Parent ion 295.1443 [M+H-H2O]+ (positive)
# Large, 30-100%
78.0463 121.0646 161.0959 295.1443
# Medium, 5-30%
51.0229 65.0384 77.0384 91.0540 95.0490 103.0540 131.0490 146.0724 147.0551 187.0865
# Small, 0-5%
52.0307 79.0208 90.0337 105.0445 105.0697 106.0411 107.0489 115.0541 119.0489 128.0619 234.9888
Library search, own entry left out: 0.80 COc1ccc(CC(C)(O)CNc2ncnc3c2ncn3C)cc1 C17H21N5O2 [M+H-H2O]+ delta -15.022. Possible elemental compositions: C18H20N2O3 (+0.6 ppm), C13H23F3N2OS (-2.3 ppm), C15H21FN2O4 (-3.0 ppm); 19 CHNOPSFCl formulas within 5 ppm. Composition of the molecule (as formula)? C18H20N2O3. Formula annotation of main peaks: 161.0959 C11H13O+, 121.0646 C8H9O+, 78.0463 C6H6+. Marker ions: 121.0646 = methoxybenzyl, 91.0540 = benzyl/tropylium, 77.0384 = phenyl. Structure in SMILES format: OC(C)(CNc1nc2ccccc2o1)Cc1ccc(OC)cc1. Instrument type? Orbitrap ID-X, MSn scans merged into one pseudo-MS2. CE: stepped or merged NCE 20/30/40/60.
